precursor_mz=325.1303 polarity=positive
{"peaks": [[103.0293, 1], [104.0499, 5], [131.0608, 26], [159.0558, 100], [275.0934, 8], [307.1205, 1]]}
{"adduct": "[M+H]+", "neutral_mass": "324.1222", "candidate_formulas": "C17H16N4O3 (+2.4 ppm), C17H24O2S2 (+3.9 ppm), C8H19F3N4O6 (-8.2 ppm); 50 CHNOPSFCl formulas within 10 ppm", "formula": "C17H16N4O3", "precursor_ion": "C17H17N4O3+", "smiles": "COC(=O)Nc1ccc(NC(=O)c2cn3c(C)cccc3n2)cc1", "instrument": "Bruker timsTOF Pro 2", "collision_energy": "40 eV", "ccs": "173.9"}
